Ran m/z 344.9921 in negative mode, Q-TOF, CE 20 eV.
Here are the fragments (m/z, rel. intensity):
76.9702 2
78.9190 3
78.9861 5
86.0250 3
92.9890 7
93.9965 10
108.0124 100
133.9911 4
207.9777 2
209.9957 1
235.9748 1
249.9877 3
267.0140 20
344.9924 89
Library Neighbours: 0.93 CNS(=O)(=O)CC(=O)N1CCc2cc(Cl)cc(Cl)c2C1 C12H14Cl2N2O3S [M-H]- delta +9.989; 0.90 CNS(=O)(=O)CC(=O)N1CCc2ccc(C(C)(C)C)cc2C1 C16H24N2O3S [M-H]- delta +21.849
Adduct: [M-H]-
Formula: C12H15BrN2O3S
Diagnostic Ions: 78.9190 = bromide
Rdbe: 6
Groups: amide, sulfonamide, benzene ring, aryl bromide
Smiles: CNS(=O)(=O)CC(=O)N1CCc2c(Br)cccc2C1
